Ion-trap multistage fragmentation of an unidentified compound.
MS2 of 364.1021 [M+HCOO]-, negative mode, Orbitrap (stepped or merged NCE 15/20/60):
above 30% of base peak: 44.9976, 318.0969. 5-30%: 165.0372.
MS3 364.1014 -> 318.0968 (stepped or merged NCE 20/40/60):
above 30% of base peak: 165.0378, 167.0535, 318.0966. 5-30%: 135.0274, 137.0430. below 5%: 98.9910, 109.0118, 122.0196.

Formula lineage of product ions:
C18H19FNO4S- -(CH2O2)-> C17H17FNO2S-
- From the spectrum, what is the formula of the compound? C17H18FNO2S
- Identify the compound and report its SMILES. C1CC(C(=O)NCc2ccc(F)cc2)(c2cccs2)CCO1
